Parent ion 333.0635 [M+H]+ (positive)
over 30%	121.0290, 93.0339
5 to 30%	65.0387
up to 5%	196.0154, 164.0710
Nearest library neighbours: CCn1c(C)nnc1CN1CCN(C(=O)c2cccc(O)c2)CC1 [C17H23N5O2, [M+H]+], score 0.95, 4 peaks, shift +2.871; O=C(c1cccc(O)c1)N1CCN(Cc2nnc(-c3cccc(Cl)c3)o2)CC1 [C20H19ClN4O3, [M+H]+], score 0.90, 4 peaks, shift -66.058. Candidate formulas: C12H11F3N4O2S (+2.2 ppm), C10H16F3N2O3PS (-2.7 ppm), C13H20Cl2F2OS (-5.3 ppm); 100 CHNOPSFCl formulas within 10 ppm. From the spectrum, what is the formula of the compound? C12H11F3N4O2S. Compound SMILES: O=C(NCCNc1nnc(C(F)(F)F)s1)c1ccc(O)cc1. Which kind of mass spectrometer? Bruker timsTOF Pro 2. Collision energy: 60 eV. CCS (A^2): 173.9.
